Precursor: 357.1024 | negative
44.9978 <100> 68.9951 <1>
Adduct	[M+HCOO]-
Neutral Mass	312.1045
Candidate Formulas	C16H16N4OS (-0.9 ppm), C16H22ClO2P (-1.3 ppm), C11H20O10 (-4.6 ppm); 25 CHNOPSFCl formulas within 5 ppm
Formula	C16H16N4OS
Precursor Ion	C17H17N4O3S-
Groups	amide, pyridine, thiophene, pyrazole
Smiles	Cn1cc(-c2cncc(CNC(=O)Cc3ccsc3)c2)cn1
Instrument	Orbitrap ID-X
Collision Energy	NCE 60
